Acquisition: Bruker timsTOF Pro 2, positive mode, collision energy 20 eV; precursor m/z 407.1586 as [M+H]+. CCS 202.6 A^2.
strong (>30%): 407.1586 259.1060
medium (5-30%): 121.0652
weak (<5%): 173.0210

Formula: C21H21F3N2O3
Diagnostic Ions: 121.0652 = methoxybenzyl
Smiles: COc1ccc(CC(=O)N2CCN(C(=O)c3ccc(C(F)(F)F)cc3)CC2)cc1
Name: 2-(4-methoxyphenyl)-1-{4-[4-(trifluoromethyl)benzoyl]piperazin-1-yl}ethan-1-one
